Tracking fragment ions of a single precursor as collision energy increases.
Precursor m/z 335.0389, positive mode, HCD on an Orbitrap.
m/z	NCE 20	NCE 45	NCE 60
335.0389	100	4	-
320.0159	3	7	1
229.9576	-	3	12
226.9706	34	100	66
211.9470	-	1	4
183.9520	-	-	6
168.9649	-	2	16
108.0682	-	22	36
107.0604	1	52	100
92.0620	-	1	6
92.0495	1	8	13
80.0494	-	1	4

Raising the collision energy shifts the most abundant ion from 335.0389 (C15H16BrN2O2+) to 107.0604 (C6H7N2+).
adduct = [M+H]+
fragments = 226.9706 C9H8BrO2+; 168.9649 C7H6Br+; 108.0682 C6H8N2+; 107.0604 C6H7N2+; 92.0495 C6H6N+
formula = C15H15BrN2O2
smiles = COc1c(C)cc(Br)cc1C(=O)NCc1cccnc1
